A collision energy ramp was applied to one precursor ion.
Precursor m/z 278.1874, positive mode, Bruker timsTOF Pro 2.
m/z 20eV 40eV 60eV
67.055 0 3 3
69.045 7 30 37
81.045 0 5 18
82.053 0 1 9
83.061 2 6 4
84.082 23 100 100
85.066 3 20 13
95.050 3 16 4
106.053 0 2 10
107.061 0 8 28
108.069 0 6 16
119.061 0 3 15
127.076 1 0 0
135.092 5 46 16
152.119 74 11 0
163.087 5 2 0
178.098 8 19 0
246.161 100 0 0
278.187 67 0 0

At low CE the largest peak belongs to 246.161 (C14H20N3O+); by high CE, 84.082 (C5H10N+) is largest.
ADDUCT	[M+H]+
FRAGMENTS	246.161 C14H20N3O+; 178.098 C9H12N3O+; 152.119 C8H14N3+; 135.092 C8H11N2+; 119.061 C7H7N2+; 108.069 C6H8N2+; 107.061 C6H7N2+; 95.050 C6H7O+
FORMULA	C15H23N3O2
SMILES	c1cnc(C2CCCCN2C(=O)CC2(OC)CCC2)[nH]1
